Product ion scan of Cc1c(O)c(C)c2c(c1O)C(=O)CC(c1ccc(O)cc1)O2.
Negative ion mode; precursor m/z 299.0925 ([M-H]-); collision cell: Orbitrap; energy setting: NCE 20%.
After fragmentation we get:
119.050	2
179.035	11
299.093	100
